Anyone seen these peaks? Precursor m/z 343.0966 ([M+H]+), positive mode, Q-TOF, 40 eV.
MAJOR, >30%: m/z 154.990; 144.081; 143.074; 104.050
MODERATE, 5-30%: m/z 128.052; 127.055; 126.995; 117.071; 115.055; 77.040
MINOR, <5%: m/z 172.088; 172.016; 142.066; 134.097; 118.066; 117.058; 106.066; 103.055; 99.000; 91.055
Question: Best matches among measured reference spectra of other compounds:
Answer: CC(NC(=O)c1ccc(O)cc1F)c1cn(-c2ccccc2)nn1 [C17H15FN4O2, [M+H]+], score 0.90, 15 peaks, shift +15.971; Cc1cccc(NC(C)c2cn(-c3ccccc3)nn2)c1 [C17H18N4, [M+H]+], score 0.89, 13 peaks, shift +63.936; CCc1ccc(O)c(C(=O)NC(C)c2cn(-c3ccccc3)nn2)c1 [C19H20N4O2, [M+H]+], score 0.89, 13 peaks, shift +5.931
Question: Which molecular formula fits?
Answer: C17H15ClN4O2
Question: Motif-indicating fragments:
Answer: 77.040 = phenyl
Question: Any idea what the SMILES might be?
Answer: CC(NC(=O)c1ccc(O)c(Cl)c1)c1cn(-c2ccccc2)nn1
Question: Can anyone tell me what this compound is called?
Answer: 3-chloro-4-hydroxy-N-[1-(1-phenyl-1H-1,2,3-triazol-4-yl)ethyl]benzamide
